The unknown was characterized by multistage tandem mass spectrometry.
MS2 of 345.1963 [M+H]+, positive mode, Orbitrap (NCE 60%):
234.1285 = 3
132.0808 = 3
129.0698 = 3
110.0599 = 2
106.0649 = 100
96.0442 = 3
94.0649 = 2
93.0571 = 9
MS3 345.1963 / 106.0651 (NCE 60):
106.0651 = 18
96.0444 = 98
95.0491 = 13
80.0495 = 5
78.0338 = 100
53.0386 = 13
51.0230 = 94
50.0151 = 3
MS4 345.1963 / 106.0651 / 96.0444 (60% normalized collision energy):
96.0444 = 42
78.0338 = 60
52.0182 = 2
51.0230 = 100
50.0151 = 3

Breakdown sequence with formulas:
C23H25N2O+, minus C16H17NO gives C7H8N+
1. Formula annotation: C23H24N2O
2. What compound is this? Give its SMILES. CC(CCc1ccccn1)(CCc1ccccn1)C(=O)c1ccccc1
